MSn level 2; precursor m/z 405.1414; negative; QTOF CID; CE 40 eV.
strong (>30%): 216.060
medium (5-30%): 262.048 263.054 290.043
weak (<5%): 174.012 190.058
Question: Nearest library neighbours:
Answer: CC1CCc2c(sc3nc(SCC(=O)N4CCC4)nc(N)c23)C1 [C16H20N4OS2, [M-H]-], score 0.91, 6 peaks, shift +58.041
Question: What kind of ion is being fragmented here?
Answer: [M-H]-
Question: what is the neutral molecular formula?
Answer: C19H26N4O2S2
Question: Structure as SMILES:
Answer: CC1CCc2c(sc3nc(SCC(=O)N4CC(C)OC(C)C4)nc(N)c23)C1
